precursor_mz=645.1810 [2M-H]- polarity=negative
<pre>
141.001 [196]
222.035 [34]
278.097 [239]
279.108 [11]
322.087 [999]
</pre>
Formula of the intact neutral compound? C14H17N3O4S
Q: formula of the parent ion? C28H33N6O8S2-
Best-matching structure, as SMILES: CC(C)(C)n1cc(NS(=O)(=O)c2ccc(C(=O)O)cc2)cn1
MS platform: Bruker timsTOF Pro 2
Energy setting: 40 eV
Collision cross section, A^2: 238.9
